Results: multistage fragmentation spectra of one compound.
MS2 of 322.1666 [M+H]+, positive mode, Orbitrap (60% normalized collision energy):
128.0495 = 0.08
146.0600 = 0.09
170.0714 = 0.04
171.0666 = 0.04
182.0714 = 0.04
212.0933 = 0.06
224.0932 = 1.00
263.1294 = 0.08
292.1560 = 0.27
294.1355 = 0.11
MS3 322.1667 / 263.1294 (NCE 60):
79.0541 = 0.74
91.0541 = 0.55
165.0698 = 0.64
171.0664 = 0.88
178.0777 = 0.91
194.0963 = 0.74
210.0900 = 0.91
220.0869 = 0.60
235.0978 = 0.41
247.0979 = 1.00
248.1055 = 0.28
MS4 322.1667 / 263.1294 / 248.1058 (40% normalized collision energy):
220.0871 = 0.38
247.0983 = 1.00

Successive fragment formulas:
C18H20N5O+, minus C2H5NO gives C16H15N4+, minus CH3 gives C15H12N4+
Q: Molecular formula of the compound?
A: C18H19N5O
Q: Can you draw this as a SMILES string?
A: c1ccc(-c2cc(N3CCC4(CCO4)CC3)n3ncnc3n2)cc1
Q: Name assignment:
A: 7-{5-phenyl-[1,2,4]triazolo[1,5-a]pyrimidin-7-yl}-1-oxa-7-azaspiro[3.5]nonane
